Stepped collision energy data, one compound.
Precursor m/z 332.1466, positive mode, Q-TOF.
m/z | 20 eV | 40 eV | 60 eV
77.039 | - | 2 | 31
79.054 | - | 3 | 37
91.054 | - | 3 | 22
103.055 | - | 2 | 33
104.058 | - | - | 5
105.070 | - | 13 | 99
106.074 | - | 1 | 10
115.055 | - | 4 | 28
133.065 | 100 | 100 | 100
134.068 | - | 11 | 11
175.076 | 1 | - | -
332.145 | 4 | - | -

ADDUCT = [M+H]+
FRAGMENTS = 133.065 C9H9O+, 115.055 C9H7+, 105.070 C8H9+, 103.055 C8H7+, 91.054 C7H7+, 79.054 C6H7+, 77.039 C6H5+
FORMULA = C19H19F2NO2
SMILES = CC(F)(F)c1cccc(NC(=O)CC2OCCc3ccccc32)c1
NAME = N-[3-(1,1-difluoroethyl)phenyl]-2-(3,4-dihydro-1H-2-benzopyran-1-yl)acetamide
